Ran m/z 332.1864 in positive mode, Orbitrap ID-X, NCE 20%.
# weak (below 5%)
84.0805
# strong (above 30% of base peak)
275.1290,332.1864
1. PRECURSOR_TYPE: [M+H]+
2. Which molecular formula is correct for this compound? C20H21N5
3. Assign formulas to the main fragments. 275.1290 C17H15N4+
4. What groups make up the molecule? tertiary amine, benzene ring, piperazine
5. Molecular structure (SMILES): N1(C)CCN(c2nnc(-c3ccccc3)c(-c3ccccc3)n2)CC1
6. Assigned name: 3-(4-methylpiperazino)-5,6-diphenyl-1,2,4-triazine
